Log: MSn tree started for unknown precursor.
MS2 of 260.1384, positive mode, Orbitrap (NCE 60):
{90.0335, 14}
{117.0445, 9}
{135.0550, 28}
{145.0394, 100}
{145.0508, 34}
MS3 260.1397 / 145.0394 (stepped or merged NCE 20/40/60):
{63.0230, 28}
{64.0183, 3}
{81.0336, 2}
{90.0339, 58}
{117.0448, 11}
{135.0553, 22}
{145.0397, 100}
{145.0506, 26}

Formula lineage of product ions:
C14H18N3O2+, minus C6H13NO gives C8H5N2O+
- What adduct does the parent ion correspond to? [M+H]+
- Which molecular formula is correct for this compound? C14H17N3O2
- What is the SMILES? O=C(c1ccc2[nH]ncc2c1)N1CCC(CO)CC1
